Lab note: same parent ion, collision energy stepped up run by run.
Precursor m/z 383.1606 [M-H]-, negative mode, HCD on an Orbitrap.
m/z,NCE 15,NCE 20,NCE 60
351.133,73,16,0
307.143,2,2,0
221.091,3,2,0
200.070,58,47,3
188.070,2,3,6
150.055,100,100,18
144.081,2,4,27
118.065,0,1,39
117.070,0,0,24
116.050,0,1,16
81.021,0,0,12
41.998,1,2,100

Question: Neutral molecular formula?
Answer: C21H24N2O5
Question: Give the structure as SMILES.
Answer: O=C(CCNC(=O)c1cccc(OC)c1)NC(Cc1ccccc1)C(=O)OC
